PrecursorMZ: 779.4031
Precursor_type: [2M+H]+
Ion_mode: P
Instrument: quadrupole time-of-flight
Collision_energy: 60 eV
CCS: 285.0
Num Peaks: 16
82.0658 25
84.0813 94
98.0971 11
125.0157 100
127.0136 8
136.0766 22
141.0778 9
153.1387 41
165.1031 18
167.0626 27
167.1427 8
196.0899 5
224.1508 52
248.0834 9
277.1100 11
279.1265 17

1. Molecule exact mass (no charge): 389.1982
2. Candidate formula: C20H28ClN5O
3. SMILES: Cc1c(C(=O)N(C)C(c2ccccc2Cl)C(C)C)nnn1C1CCNCC1
